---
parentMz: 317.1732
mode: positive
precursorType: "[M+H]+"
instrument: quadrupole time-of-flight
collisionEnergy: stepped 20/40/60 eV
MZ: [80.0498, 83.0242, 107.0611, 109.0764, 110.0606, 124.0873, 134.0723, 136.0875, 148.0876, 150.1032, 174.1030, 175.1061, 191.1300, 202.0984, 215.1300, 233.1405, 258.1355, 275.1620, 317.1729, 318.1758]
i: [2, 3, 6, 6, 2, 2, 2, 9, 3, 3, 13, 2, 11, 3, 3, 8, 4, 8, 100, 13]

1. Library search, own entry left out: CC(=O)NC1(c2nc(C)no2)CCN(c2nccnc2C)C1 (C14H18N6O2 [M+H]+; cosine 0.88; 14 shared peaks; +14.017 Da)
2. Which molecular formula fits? C15H20N6O2
3. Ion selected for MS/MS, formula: C15H21N6O2+
4. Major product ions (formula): 191.1300 C10H15N4+, 174.1030 C10H12N3+, 136.0875 C7H10N3+
5. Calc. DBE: 9
6. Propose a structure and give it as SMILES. CC(=O)NC1(c2nc(C)no2)CCN(c2nc(C)cnc2C)C1
